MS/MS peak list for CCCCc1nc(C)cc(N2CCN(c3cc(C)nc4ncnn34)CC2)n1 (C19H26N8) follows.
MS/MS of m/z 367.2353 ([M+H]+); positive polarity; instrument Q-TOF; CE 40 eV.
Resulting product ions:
(218.166,1.00) C13H20N3+;(192.150,0.45) C11H18N3+;(176.093,0.16) C8H10N5+;(202.109,0.13) C10H12N5+;(367.235,0.13) C19H27N8+;(175.111,0.03) C10H13N3+;(123.079,0.02) C6H9N3+;(165.139,0.02)
CCS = 198.1
